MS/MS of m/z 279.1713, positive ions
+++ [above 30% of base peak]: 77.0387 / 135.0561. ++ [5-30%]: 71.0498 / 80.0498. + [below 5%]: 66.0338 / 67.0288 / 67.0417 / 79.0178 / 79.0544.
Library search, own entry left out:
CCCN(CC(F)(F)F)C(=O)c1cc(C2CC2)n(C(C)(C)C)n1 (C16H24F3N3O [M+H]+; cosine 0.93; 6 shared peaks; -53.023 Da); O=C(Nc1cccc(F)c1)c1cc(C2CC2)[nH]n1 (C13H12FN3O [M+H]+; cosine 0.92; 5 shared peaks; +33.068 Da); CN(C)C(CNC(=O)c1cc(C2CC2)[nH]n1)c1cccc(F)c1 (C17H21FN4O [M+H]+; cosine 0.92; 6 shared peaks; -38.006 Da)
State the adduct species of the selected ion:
[M+H]+
Which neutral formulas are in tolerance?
C8H22N8OS (+1.1 ppm), C13H27O4P (-2.4 ppm), C15H22N2O3 (+3.5 ppm), C8H19FN8O2 (+9.1 ppm), C15H25ClF2 (+9.8 ppm); 14 CHNOPSFCl formulas within 10 ppm
What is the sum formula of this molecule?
C15H22N2O3
Fragmentation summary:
135.0561 C7H7N2O+, 71.0498 C4H7O+
In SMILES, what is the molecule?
CC(C)(C)n1nc(C(=O)OC2CCOC2)cc1C1CC1
Which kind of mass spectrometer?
Bruker timsTOF Pro 2
Collision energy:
60 eV
Collision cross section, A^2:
170.9
